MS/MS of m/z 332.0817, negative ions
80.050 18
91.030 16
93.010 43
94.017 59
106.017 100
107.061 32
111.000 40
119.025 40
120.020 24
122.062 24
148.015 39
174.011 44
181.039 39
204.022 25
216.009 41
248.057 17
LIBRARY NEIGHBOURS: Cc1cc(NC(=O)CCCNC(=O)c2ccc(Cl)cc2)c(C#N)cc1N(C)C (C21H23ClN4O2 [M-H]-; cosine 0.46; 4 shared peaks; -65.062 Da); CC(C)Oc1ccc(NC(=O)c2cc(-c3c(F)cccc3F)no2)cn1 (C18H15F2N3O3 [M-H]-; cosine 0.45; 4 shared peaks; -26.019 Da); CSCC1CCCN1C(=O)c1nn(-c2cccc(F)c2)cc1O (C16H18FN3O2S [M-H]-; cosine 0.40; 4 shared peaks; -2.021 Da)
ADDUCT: [M-H]-
NEUTRAL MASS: 333.0880
CANDIDATE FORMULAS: C10H19F3N3O2PS (+0.6 ppm), C10H20FNO8S (-1.2 ppm), C11H13F2N5O5 (+1.5 ppm), C16H16ClN3O3 (+2.9 ppm), C11H16FN5O4S (-5.2 ppm); 76 CHNOPSFCl formulas within 10 ppm
FORMULA: C16H16ClN3O3
SMILES: O=C(O)CN(Cc1ccc(Cl)cc1)C(=O)c1cnn(C2CC2)c1
INSTRUMENT: Bruker timsTOF Pro 2
COLLISION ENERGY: 60 eV
CCS: 182.7
